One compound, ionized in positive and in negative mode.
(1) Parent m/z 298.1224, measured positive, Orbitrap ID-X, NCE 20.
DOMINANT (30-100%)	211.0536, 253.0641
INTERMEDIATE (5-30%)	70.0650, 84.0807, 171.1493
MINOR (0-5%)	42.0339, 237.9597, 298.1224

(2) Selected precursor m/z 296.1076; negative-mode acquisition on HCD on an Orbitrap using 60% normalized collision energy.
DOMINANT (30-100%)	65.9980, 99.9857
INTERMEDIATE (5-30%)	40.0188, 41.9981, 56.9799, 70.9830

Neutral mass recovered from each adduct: 297.1151 from 298.1224 as [M+H]+; 297.1149 from 296.1076 as [M-H]-.
Q: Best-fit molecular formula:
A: C13H19N3O3S
Q: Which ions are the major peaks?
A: from the [M-H]- precursor, 99.9857 C3H2NOS-; 70.9830 C2HNS-; 41.9981 CNO-; 40.0188 C2H2N-
Q: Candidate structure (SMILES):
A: CCNC(=O)CC1CCCCN1C(=O)c1csc(=O)[nH]1
